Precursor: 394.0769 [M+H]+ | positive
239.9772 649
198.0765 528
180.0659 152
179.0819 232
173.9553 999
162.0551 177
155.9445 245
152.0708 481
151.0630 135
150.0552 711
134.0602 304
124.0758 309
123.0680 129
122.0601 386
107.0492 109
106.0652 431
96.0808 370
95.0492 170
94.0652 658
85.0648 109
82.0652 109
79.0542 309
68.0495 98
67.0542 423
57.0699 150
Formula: C17H20BrN3O3
Identify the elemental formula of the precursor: C17H21BrN3O3+
Resolved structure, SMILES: CC(C)N(C(=O)c1coc(C2CCOCC2)n1)c1ccc(Br)cn1
Instrument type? Orbitrap ID-X
Which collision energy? 60% (normalized)
